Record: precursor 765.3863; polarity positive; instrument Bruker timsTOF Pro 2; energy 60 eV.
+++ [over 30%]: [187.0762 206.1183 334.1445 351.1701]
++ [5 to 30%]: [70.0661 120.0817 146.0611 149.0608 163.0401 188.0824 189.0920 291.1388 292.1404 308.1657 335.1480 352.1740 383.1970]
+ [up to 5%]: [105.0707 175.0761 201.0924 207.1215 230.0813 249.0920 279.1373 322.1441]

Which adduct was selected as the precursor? [2M+H]+. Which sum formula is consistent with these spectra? C22H26N2O4. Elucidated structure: COCc1cccc(CNC(=O)N2CCCC2c2cccc3c2OCCO3)c1.
